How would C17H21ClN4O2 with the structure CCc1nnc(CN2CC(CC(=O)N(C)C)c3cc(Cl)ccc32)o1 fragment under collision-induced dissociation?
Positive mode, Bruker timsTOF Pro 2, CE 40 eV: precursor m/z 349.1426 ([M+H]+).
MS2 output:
Minor: [72.0454	131.0740	170.0611	180.0582]
Intermediate: [143.0739	152.0269	206.0376	208.0532]
Dominant: [164.0273	166.0426	178.0426	251.0953]
